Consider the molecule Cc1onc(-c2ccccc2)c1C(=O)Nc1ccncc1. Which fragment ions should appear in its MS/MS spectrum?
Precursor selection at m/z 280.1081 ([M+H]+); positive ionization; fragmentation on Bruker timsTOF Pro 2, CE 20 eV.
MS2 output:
(95.062,11) [C5H7N2+],(96.046,11),(121.041,8) [C6H5N2O+],(144.045,53) [C9H6NO+],(160.076,10) [C10H10NO+],(171.093,4),(186.056,16) [C11H8NO2+],(187.053,5),(196.088,3),(238.099,3) [C14H12N3O+],(262.099,3) [C16H12N3O+],(280.109,100) [C16H14N3O2+]
